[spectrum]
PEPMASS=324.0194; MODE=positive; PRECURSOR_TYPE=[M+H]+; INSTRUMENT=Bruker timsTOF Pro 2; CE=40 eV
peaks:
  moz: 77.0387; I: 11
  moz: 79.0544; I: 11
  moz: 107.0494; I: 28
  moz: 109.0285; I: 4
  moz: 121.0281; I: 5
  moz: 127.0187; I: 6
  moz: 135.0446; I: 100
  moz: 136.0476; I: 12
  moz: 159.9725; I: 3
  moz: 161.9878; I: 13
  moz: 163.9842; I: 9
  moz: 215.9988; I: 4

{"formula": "C15H11Cl2NO3", "name": "N-(2,3-dichlorophenyl)-2,3-dihydro-1,4-benzodioxine-2-carboxamide", "smiles": "O=C(Nc1cccc(Cl)c1Cl)C1COc2ccccc2O1"}
